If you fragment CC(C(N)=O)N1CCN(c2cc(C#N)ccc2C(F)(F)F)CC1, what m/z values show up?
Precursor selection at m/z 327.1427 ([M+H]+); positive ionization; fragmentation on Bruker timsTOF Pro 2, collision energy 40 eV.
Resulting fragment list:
[84.0813, 18] C5H10N+;[193.0582, 6];[197.0333, 26] C9H4F3N2+;[205.0581, 8];[213.0643, 2] C10H8F3N2+;[213.1271, 6];[225.0646, 58] C11H8F3N2+;[238.0607, 3] C11H7F3N3+;[252.0757, 2] C12H9F3N3+;[253.0831, 45];[267.0989, 3];[281.1138, 2] C14H14F3N3+;[282.1219, 100] C14H15F3N3+
